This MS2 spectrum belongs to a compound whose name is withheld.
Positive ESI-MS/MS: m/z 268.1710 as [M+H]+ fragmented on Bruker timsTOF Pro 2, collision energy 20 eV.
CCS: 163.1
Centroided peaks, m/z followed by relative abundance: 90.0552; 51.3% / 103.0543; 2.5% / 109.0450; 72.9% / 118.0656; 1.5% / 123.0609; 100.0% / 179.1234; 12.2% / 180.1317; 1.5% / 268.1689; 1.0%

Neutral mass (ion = [M+H]+): 268.1710 - 1.0073 = 267.1637 Da.
Mass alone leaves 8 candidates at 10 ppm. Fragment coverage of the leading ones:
C15H22FNO2 +1.0 ppm, 100%
C12H23F2NO3 -3.3 ppm, 21%
C8H19F2N7O +6.8 ppm, 27%
C10H25N3O3S +7.7 ppm, 56%
Flag: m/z 123.0609 has no C10H25N3O3S-derived formula; C15H22FNO2 gives C8H8F+.
Consensus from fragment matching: C15H22FNO2 (+1.0 ppm error, RDBE 5).
The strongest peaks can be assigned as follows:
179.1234 C12H16F+, loss of C3H7NO2
123.0609 C8H8F+, loss of C7H15NO2
109.0450 C7H6F+, loss of C8H17NO2; fluorobenzyl
90.0552 C3H8NO2+, loss of C12H15F
Structural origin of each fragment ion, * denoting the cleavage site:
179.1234 *C(CC(C)(C)C)c1ccc(F)cc1
123.0609 *CC(*)c1ccc(F)cc1
109.0450 *C(*)c1ccc(F)cc1
90.0552 *NC(=O)COC
Structure: COCC(=O)NC(CC(C)(C)C)c1ccc(F)cc1 (C15H22FNO2).
